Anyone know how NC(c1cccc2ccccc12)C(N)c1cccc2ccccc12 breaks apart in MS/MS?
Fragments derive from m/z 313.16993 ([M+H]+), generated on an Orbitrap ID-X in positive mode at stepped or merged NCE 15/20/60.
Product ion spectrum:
129.06993 = 43 C10H9+
141.06992 = 164 C11H9+
143.08565 = 21 C11H11+
154.06519 = 90 C11H8N+
167.07317 = 35 C12H9N+
168.08093 = 197 C12H10N+
264.09335 = 70
277.10141 = 39
278.10922 = 73 C22H14+
279.11690 = 359 C22H15+
296.14308 = 1000 C22H18N+
